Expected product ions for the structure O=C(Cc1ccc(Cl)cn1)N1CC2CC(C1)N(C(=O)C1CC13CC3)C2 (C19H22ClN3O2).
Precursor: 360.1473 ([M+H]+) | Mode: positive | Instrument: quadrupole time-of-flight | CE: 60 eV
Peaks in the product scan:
[
* m=67.0547 h=6 C5H7+
* m=68.0496 h=2 C4H6N+
* m=70.0661 h=3 C4H8N+
* m=80.0501 h=4 C5H6N+
* m=84.0814 h=6 C5H10N+
* m=90.0339 h=17 C6H4N+
* m=91.0414 h=6 C6H5N+
* m=94.0653 h=3 C6H8N+
* m=95.0498 h=8 C6H7O+
* m=96.0815 h=13 C6H10N+
* m=97.0654 h=4 C6H9O+
* m=98.9999 h=9
* m=112.0761 h=4 C6H10NO+
* m=113.1076 h=29 C6H13N2+
* m=124.0759 h=4 C7H10NO+
* m=126.0111 h=100 C6H5ClN+
* m=154.0053 h=20 C7H5ClNO+
* m=207.1489 h=3 C12H19N2O+
]
